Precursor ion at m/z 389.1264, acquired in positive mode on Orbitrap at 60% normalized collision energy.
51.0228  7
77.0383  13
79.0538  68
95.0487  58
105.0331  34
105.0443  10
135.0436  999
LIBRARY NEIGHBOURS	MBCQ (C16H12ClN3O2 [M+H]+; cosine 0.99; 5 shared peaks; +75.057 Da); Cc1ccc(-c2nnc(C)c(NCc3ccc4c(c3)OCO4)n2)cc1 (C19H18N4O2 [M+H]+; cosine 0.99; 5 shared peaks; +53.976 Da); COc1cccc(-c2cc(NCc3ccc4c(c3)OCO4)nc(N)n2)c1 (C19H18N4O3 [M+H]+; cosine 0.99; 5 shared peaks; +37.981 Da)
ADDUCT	[M+H]+
NEUTRAL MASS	388.1190
FORMULA	C20H21ClN2O4
DIAGNOSTIC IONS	135.0436 = methylenedioxybenzyl or methoxybenzoyl
CLASS	Organoheterocyclic compounds / Benzodioxoles
GROUPS	amide, tertiary amine, benzene ring, piperazine, aryl chloride
SMILES	O=C(COc1ccc(Cl)cc1)N1CCN(Cc2ccc3c(c2)OCO3)CC1
NAME	fipexide
